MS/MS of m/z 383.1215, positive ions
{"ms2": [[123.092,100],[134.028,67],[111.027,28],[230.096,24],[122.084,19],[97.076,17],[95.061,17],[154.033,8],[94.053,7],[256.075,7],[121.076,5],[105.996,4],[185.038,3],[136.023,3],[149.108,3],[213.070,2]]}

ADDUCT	[M+H]+
FORMULA	C16H22N4O3S2
FRAGMENTS	230.096 C9H16N3O2S+; 154.033 C7H8NOS+; 134.028 C4H8NO2S+; 123.092 C7H11N2+; 122.084 C7H10N2+; 111.027 C6H7S+; 97.076 C5H9N2+; 95.061 C5H7N2+
SMILES	CCn1cc(C2CS(=O)(=O)CCN2C(=O)NCCc2ccsc2)cn1
NAME	3-(1-ethyl-1H-pyrazol-4-yl)-1,1-dioxo-N-[2-(thiophen-3-yl)ethyl]-1lambda6-thiomorpholine-4-carboxamide
INSTRUMENT	Bruker timsTOF Pro 2
COLLISION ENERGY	40 eV
CCS	187.4
